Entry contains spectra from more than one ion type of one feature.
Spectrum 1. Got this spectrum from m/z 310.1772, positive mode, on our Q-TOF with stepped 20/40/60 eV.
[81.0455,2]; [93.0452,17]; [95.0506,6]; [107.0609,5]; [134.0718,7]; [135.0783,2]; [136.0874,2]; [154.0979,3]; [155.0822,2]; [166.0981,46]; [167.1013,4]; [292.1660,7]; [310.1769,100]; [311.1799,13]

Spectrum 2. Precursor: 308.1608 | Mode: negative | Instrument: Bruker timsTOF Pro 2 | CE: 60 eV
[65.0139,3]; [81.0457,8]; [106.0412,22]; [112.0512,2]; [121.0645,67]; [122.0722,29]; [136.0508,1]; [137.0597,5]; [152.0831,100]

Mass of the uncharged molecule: 309.1699 from 310.1772 as [M+H]+, 309.1681 from 308.1608 as [M-H]-.
Which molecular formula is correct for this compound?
C15H23N3O4
Main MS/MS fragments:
from the [M+H]+ precursor, 292.1660 C15H22N3O3+; 166.0981 C8H12N3O+; 134.0718 C7H8N3+; 95.0506 C6H7O+; 93.0452 C5H5N2+
SMILES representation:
COCc1nc(C)cc(NCC(C(=O)O)C2CCOCC2)n1
Substance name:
3-{[2-(methoxymethyl)-6-methylpyrimidin-4-yl]amino}-2-(oxan-4-yl)propanoic acid
